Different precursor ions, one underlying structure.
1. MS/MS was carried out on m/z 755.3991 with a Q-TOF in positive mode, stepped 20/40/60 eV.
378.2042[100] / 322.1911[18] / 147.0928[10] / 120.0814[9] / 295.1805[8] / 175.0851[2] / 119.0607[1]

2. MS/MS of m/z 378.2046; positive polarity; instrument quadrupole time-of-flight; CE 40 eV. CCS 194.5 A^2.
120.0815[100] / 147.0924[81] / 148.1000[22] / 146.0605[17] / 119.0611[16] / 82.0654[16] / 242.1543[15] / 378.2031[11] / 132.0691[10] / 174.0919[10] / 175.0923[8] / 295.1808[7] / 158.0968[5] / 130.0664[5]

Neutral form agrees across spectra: 377.1959 from 755.3991 as [2M+H]+, 377.1973 from 378.2046 as [M+H]+.
1. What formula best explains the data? C20H23N7O
2. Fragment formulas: from the [2M+H]+ precursor, 378.2042 C20H24N7O+, 147.0928 C9H11N2+, 120.0814 C8H10N+
3. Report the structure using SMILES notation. c1cc(C)c2c(c1)CCCN2C(=O)C1CCN(c2ccc3nnnn3n2)CC1
